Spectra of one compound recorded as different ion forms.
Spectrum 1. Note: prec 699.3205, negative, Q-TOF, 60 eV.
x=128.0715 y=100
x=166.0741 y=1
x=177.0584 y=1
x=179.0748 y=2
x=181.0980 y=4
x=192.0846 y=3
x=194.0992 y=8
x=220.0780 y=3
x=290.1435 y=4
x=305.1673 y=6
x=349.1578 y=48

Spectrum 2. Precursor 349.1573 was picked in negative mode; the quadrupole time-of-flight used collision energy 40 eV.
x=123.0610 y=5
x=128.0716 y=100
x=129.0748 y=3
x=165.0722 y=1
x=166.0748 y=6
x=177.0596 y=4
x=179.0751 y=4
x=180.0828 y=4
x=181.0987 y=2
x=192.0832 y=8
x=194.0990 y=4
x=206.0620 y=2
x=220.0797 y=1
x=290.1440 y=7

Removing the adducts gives 350.1639 from 699.3205 as [2M-H]-, 350.1646 from 349.1573 as [M-H]-.
Question: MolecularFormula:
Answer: C18H23FN2O4
Question: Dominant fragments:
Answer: from the [M-H]- precursor, 290.1440 C16H19FN2O2-, 192.0832 C11H11FNO-, 166.0748 C8H10N2O2-, 128.0716 C6H10NO2-, 123.0610 C8H8F-
Question: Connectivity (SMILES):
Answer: Cc1cc(C(=O)N(C)CC(=O)N2CCC(C(=O)O)CC2)cc(C)c1F
